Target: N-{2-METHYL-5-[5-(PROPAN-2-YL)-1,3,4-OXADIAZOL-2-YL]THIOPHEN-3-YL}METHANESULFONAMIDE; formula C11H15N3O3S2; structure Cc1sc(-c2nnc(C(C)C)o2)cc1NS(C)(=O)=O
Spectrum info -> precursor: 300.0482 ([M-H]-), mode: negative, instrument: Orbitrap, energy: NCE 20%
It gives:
- strong, 30-100%: 228.9974, 300.0470 [C11H14N3O3S2-]
- medium, 5-30%: 78.9852 [CH3O2S-], 150.0123
- weak, 0-5%: 63.9619 [O2S-], 111.0561 [C5H7N2O-]
